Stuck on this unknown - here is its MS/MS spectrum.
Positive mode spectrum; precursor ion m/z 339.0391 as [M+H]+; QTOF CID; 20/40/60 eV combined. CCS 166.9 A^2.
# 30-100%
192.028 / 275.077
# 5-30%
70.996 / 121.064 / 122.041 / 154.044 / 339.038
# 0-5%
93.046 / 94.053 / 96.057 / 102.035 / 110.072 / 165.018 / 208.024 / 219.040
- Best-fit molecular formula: C13H11FN4O2S2
- SMILES: Cn1ncnc1S(=O)(=O)Cc1csc(-c2ccccc2F)n1
